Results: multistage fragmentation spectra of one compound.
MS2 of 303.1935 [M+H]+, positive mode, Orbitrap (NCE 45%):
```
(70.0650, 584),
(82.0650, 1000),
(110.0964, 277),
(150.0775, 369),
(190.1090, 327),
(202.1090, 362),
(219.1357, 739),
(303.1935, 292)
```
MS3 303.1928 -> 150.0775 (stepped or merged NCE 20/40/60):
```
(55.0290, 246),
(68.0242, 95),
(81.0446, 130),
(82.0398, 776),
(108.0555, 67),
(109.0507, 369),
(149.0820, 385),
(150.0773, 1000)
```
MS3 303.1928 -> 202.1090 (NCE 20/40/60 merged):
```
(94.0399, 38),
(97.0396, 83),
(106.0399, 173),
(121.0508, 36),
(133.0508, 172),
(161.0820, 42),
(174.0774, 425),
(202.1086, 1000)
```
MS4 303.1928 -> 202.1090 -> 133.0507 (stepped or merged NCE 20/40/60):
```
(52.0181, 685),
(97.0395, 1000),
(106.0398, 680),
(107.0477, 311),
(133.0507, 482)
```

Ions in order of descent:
C15H23N6O+ -(C9H15NO)-> C6H8N5+
C15H23N6O+ -(C5H11NO)-> C10H12N5+ -(C4H7N)-> C6H5N4+
formula	C15H22N6O
smiles	Cc1nnc2c(NC3CCN(C4CCOCC4)C3)nccn12
